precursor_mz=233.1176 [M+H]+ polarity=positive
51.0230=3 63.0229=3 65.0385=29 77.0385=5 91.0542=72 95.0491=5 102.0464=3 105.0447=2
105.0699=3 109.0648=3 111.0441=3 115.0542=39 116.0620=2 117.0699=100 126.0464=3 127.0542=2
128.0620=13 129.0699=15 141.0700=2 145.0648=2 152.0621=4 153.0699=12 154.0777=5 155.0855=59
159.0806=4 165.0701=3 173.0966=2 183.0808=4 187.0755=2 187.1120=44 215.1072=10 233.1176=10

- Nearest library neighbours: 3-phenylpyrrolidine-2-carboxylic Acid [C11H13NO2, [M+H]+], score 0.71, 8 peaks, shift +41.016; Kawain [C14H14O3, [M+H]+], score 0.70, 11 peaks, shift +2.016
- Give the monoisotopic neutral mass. 232.1099
- Formula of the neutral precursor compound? C14H16O3
- Identify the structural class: Phenylpropanoids and polyketides > Kavalactones
- Notes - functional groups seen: lactone; methoxy; benzene ring
- Compound: Dihydrokavain
- Give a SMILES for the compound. COC1=CC(=O)OC(CCc2ccccc2)C1
- Literature-reported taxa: Piper methysticum, Piper majusculum
- Instrument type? Orbitrap ID-X, MSn scans merged into one pseudo-MS2
- CE: NCE 20/30/40/60 merged
